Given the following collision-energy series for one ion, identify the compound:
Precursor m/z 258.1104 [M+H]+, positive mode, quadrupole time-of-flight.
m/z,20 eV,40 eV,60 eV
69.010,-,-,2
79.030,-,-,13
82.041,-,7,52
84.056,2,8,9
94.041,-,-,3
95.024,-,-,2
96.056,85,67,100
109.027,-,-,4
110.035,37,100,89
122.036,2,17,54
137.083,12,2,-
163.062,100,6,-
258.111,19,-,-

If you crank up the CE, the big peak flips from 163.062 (C7H7N4O+) to 96.056 (C4H6N3+).
Main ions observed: 163.062 C7H7N4O+, 137.083 C6H9N4+, 122.036 C5H4N3O+, 110.035 C4H4N3O+, 96.056 C4H6N3+, 82.041 C3H4N3+, 79.030 C4H3N2+. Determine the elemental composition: C11H11N7O. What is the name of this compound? 3-[1-(2-cyanoethyl)-1H-pyrazol-3-yl]-1-(pyridazin-3-yl)urea. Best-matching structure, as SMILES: N#CCCn1ccc(NC(=O)Nc2cccnn2)n1.
